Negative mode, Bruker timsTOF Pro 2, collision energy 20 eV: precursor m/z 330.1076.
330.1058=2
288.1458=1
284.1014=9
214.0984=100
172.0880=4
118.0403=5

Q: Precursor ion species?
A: [M+HCOO]-
Q: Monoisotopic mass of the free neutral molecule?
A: 285.1089
Q: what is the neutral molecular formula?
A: C13H14F3N3O
Q: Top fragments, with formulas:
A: 284.1014 C13H13F3N3O-, 214.0984 C12H12N3O-, 172.0880 C10H10N3-, 118.0403 C6H4N3-
Q: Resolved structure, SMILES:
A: N#Cc1cnccc1N1CCCC(O)(C(F)(F)F)CC1
